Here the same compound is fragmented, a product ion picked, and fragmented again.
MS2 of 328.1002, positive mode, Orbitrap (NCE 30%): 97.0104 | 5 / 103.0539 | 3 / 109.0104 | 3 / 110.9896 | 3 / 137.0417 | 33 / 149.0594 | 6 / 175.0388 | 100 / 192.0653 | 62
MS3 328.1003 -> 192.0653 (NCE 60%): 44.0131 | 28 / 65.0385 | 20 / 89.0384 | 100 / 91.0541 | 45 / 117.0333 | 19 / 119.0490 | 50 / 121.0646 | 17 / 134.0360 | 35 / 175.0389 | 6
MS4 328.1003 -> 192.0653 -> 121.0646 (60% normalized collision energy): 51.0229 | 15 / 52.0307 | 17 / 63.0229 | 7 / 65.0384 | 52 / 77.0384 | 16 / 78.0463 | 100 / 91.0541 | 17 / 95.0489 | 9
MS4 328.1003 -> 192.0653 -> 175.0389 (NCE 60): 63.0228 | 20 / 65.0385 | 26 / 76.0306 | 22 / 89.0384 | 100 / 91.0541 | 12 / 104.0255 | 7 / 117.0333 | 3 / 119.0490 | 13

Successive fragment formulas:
C18H18NO3S+ -(C8H8S)-> C10H10NO3+ -(C2HNO2)-> C8H9O+
C18H18NO3S+ -(C8H8S)-> C10H10NO3+ -(H3N)-> C10H7O3+
{"adduct": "[M+H]+", "formula": "C18H17NO3S", "smiles": "COc1cccc2cc(C(=O)NCC3(c4ccsc4)CC3)oc12"}
